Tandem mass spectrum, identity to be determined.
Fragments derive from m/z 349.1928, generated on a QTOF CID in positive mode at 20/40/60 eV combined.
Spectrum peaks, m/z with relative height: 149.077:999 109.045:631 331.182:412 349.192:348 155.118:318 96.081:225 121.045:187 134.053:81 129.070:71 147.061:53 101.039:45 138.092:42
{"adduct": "[M+H]+", "formula": "C19H25FN2O3", "smiles": "c1(C2(C(=O)N3CCCC(O)(CC(=O)NC)C3)CCC2)cccc(F)c1"}
